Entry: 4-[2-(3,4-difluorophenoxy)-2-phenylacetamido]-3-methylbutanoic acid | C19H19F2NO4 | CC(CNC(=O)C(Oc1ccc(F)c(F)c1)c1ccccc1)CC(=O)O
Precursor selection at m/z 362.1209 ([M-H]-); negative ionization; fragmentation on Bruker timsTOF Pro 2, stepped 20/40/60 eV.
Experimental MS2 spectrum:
above 30% of base peak: 228.084 362.121 129.016 113.022 262.069 128.032 | 5-30%: 184.094 210.074 182.079 93.015 | below 5%: 89.003 73.009
CCS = 185.1
